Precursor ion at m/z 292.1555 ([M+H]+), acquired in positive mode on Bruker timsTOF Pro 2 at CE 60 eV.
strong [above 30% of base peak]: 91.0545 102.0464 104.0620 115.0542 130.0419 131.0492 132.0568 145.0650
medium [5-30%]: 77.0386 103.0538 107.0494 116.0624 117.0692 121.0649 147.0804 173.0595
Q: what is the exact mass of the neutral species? 291.1471
If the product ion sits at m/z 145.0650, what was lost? C6H13NO3
Suggest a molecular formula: C16H21NO4
Equivalents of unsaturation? 7
Can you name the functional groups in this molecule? carboxylic acid; lactam; methoxy; benzene ring
Structure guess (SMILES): CCCCN1C(=O)CC(C(=O)O)C1c1ccc(OC)cc1
